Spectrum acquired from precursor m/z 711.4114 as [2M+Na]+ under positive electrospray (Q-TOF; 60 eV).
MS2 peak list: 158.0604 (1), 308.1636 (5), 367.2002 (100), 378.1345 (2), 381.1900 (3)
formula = C20H28N2O3
fragments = 367.2002 C20H28N2NaO3+; 308.1636 C20H22NO2+
smiles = Cc1ccccc1C1(C(=O)N2CCCC(O)(CC(N)=O)C2)CCCC1
